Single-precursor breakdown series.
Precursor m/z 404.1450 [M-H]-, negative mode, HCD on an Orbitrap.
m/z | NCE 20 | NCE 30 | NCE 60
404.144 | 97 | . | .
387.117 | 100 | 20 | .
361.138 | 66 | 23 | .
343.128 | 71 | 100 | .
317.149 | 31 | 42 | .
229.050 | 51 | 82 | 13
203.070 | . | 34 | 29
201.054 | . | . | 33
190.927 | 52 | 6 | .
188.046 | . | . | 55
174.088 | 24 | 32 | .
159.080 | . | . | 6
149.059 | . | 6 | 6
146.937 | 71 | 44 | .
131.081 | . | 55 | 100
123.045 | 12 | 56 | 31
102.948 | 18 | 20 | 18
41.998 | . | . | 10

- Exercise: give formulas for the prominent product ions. 387.117 C19H19N2O7-; 361.138 C18H21N2O6-; 343.128 C18H19N2O5-; 317.149 C17H21N2O4-; 229.050 C13H9O4-; 203.070 C12H11O3-; 174.088 C6H12N3O3-; 41.998 CNO-
- Give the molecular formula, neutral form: C19H23N3O7
- Report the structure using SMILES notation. Cc1cc(O)c2c(C)c(CC(=O)NC(CCCNC(N)=O)C(=O)O)c(=O)oc2c1
- Assigned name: EiM07-28518
